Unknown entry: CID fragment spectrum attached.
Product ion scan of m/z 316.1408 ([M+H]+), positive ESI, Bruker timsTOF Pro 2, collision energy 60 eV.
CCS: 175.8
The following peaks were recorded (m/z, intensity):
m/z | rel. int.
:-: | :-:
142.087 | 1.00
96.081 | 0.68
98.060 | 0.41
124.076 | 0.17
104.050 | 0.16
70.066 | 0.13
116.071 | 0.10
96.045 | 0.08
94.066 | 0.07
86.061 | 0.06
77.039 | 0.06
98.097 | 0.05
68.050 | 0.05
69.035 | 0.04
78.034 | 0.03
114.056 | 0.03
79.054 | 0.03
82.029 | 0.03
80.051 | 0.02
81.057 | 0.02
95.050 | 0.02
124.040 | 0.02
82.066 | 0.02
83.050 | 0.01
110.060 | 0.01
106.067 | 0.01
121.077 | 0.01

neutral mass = 315.1331
precursor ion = C15H18N5O3+
fragments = 142.087 C7H12NO2+; 98.060 C5H8NO+; 96.081 C6H10N+
formula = C15H17N5O3
rdbe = 10
smiles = CC(C(=O)N1CCC(C(=O)O)C1)n1nnc(-c2ccccc2)n1
name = 1-[2-(5-phenyl-2H-1,2,3,4-tetrazol-2-yl)propanoyl]pyrrolidine-3-carboxylic acid
